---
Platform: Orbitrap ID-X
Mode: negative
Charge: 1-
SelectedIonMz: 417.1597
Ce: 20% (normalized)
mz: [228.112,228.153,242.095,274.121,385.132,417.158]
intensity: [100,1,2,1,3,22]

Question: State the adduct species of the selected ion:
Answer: [M-H]-
Question: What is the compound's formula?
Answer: C20H26N4O4S
Question: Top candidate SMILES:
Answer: COC(=O)C(CCSC)NC(=O)N1CCN(C(=O)c2c[nH]c3ccccc23)CC1
